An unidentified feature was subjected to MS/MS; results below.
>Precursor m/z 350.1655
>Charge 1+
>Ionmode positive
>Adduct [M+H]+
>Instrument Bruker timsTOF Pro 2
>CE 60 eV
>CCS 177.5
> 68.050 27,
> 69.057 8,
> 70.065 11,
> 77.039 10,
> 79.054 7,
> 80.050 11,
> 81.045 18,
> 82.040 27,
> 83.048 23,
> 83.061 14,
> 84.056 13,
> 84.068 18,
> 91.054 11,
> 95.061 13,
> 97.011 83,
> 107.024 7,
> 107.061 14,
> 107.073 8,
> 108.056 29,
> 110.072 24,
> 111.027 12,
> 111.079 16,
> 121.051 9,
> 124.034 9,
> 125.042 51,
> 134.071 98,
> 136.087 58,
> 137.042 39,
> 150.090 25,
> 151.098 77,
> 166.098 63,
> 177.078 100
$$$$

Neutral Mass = 349.1572
Precursor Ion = C16H24N5O2S+
Fragments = 177.078 C8H9N4O+, 166.098 C8H12N3O+, 151.098 C7H11N4+, 134.071 C7H8N3+, 97.011 C5H5S+
Formula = C16H23N5O2S
Rdbe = 8
Groups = methoxy; urea; thiophene
Smiles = COCc1nc2n(n1)CCCC2NC(=O)NCC(C)c1cccs1
